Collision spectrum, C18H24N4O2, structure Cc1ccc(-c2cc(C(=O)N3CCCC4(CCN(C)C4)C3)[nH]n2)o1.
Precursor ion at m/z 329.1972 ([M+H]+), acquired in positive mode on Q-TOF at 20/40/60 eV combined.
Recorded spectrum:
[(329.198, 100) C18H25N4O2+; (175.051, 37) C9H7N2O2+; (153.139, 9) C9H17N2+; (122.097, 11) C8H12N+; (120.045, 15) C7H6NO+; (119.050, 9) C8H7O+; (110.097, 9) C7H12N+; (94.066, 6) C6H8N+]
